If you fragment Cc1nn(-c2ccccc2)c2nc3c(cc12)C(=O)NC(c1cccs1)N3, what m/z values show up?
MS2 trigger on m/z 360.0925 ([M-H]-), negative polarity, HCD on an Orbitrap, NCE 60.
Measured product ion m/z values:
82.995 <11> 200.056 <9> 260.056 <35> 276.088 <100>
